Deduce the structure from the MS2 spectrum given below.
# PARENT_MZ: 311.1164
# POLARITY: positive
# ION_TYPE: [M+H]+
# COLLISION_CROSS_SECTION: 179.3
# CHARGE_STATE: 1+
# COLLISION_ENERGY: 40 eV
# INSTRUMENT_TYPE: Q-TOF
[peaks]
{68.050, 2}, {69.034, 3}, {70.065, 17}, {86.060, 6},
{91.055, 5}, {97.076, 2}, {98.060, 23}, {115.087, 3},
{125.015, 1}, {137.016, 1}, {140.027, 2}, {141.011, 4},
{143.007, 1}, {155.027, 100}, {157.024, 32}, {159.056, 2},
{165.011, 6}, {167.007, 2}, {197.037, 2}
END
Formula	C15H19ClN2O3
Smiles	COC(=O)CC(NC(=O)C1CCNC1)c1ccc(Cl)cc1
